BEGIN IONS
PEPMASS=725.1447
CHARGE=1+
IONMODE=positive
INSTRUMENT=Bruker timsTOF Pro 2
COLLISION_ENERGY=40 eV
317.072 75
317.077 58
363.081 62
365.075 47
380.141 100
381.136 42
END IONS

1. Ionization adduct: [2M+H]+
2. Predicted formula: C14H19ClN2O5S
3. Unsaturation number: 6
4. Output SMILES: CCCC(NS(=O)(=O)c1cc(C(=O)NC)cc(Cl)c1C)C(=O)O
